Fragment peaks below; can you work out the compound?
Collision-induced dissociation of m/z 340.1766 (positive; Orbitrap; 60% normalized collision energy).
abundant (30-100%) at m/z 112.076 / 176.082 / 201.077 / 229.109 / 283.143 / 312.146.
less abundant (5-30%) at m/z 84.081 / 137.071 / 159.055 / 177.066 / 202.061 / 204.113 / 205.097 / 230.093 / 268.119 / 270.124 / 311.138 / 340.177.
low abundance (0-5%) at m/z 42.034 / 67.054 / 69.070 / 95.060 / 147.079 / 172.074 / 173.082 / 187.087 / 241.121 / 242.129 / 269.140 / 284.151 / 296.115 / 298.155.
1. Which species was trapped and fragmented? [M+H]+
2. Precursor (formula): C18H22N5O2+
3. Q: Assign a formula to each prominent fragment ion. 312.146 C16H18N5O2+, 311.138 C16H17N5O2+, 268.119 C14H14N5O+, 204.113 C11H14N3O+, 187.087 C11H11N2O+, 176.082 C9H10N3O+, 159.055 C9H7N2O+, 137.071 C7H9N2O+
4. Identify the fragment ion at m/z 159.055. C9H7N2O+
5. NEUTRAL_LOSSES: C2H4 (ethylene) to 312.146
6. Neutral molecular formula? C18H21N5O2
7. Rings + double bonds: 11
8. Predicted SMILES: CCOc1ccc2nc(Nc3nc(=O)c(CC)c(C)[nH]3)nc(C)c2c1
